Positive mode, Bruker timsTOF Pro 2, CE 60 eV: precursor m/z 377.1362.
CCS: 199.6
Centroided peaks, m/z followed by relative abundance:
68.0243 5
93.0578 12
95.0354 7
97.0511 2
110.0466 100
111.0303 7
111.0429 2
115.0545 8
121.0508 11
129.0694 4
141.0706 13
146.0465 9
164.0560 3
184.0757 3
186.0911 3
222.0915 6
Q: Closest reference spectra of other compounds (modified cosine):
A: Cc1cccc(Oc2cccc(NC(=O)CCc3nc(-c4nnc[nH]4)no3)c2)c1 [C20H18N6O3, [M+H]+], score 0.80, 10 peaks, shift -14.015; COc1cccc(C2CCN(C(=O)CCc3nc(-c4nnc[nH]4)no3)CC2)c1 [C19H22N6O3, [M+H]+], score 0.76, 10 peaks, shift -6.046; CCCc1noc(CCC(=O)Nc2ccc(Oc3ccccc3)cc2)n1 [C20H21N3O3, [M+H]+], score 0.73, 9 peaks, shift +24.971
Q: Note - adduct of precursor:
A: [M+H]+
Q: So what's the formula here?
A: C19H16N6O3
Q: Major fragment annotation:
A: 222.0915 C15H12NO+; 184.0757 C12H10NO+; 146.0465 C6H4N5+; 141.0706 C11H9+; 110.0466 C3H4N5+; 93.0578 C6H7N+; 68.0243 C2H2N3+
Q: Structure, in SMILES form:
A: O=C(CCc1nc(-c2nnc[nH]2)no1)Nc1ccc(Oc2ccccc2)cc1
